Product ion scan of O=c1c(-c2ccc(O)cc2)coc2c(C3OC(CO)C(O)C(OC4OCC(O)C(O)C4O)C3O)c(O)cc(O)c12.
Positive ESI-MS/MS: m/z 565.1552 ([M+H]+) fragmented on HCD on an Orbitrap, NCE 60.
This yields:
strong (>30%): 283.061 [C16H11O5+] 313.071 [C17H13O6+]
medium (5-30%): 73.028 [C3H5O2+] 227.071 [C14H11O3+] 243.066 [C14H11O4+] 267.065 [C16H11O4+] 284.069 [C16H12O5+] 295.061 [C17H11O5+] 297.077 [C17H13O5+] 309.077 [C18H13O5+] 323.092 337.071 [C19H13O6+]
